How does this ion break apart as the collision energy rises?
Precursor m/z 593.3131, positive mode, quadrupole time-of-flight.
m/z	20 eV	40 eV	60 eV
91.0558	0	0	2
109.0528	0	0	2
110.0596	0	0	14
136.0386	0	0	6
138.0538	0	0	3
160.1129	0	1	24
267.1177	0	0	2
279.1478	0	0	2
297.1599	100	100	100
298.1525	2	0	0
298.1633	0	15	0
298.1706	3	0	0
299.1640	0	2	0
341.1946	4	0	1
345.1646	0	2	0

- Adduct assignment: [2M+H]+
- Predicted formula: C18H20N2O2
- Assigned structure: Cc1cc(C(=O)N2Cc3ccccc3C(C)(C)C2)cc(O)n1
- Title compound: 4-(4,4-dimethyl-1,2,3,4-tetrahydroisoquinoline-2-carbonyl)-6-methylpyridin-2-ol
